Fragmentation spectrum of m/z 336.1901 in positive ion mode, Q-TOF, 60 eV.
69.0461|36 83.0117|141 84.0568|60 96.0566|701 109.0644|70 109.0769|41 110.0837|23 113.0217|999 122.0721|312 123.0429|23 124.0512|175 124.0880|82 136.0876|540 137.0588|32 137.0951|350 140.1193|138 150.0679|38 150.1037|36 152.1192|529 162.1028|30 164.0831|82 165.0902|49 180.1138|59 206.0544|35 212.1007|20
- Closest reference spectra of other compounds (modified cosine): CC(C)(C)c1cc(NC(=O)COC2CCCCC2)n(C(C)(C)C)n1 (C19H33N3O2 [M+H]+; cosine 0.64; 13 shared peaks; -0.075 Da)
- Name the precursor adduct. [M+H]+
- Candidate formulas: C18H26FN3S (-1.0 ppm), C12H25F4N3O3 (-1.1 ppm), C15H24F3N3O2 (+2.3 ppm), C13H21N9O2 (+3.0 ppm), C10H25ClF3N7 (+4.8 ppm); 29 CHNOPSFCl formulas within 10 ppm
- what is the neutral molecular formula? C15H24F3N3O2
- Annotate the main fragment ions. 206.0544 C7H7F3N3O+; 140.1193 C7H14N3+; 113.0217 C3H4F3O+
- Annotation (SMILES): CC(C)(C)c1cc(NC(=O)COCC(F)(F)F)n(C(C)(C)C)n1
